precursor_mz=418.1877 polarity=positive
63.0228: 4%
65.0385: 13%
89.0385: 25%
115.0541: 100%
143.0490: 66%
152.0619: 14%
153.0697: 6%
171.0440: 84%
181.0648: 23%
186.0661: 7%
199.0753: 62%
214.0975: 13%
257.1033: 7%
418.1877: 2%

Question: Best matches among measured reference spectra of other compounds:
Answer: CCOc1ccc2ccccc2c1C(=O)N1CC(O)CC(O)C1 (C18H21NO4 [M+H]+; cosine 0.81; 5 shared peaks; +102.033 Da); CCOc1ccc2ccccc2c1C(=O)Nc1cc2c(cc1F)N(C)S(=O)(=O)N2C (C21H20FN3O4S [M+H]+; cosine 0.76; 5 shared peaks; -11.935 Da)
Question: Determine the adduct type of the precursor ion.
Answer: [M+H]+
Question: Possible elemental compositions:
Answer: C23H23N5O3 (+0.8 ppm), C16H29ClN7O2P (-1.1 ppm), C20H27ClF3N3O (+2.3 ppm), C13H29F2N7O2S2 (+2.9 ppm); 57 CHNOPSFCl formulas within 5 ppm
Question: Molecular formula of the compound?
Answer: C23H23N5O3
Question: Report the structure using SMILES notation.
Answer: CCOc1ccc2ccccc2c1C(=O)Nc1cc(C)nn1-c1nc(=O)cc(CC)[nH]1
Question: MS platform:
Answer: Orbitrap ID-X, MSn scans merged into one pseudo-MS2
Question: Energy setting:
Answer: stepped or merged NCE 15/20/40/60
